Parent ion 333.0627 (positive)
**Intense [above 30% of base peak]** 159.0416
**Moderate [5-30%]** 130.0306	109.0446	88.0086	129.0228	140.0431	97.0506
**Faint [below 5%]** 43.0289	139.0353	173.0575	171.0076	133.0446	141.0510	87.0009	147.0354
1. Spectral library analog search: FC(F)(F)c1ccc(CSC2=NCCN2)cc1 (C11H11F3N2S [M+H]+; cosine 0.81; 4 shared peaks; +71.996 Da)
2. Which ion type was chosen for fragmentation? [M+H]+
3. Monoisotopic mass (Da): 332.0555
4. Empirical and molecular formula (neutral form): C12H11F3N4O2S
5. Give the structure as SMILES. COC(=O)Nc1nc(SCc2cccc(C(F)(F)F)c2)n[nH]1
6. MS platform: Orbitrap ID-X
7. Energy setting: NCE 60%
